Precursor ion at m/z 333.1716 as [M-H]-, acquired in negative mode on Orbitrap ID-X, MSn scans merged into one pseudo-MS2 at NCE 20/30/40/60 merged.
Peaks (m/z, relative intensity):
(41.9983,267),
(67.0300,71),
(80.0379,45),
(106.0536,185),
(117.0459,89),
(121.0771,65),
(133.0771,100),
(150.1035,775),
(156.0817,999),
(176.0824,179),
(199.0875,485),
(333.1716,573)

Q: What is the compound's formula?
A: C20H22N4O
Q: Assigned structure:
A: C1(c2ncc[nH]2)CCCCN1C(=O)c1ccc(Cc2ccccc2)[nH]1
